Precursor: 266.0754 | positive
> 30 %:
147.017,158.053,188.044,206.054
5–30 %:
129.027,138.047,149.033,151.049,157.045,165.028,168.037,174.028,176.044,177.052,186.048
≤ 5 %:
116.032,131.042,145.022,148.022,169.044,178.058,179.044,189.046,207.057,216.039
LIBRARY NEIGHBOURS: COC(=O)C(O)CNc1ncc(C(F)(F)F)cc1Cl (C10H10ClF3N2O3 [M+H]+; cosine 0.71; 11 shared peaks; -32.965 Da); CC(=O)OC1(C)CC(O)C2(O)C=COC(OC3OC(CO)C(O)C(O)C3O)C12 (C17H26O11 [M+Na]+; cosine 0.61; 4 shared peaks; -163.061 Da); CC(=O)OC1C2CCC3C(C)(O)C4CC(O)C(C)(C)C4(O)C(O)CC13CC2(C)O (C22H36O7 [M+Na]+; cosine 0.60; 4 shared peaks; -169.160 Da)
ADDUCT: [M+H]+
FORMULA: C9H10F3N3O3
FRAGMENTS: 206.054 C7H7F3N3O+, 188.044 C7H5F3N3+, 176.044 C6H5F3N3+, 174.028 C6H3F3N3+, 149.033 C5H4F3N2+, 147.017 C5H2F3N2+
SMILES: COC(=O)C(CO)Nc1nccc(C(F)(F)F)n1
INSTRUMENT: Bruker timsTOF Pro 2
COLLISION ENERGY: 40 eV
CCS: 152.2
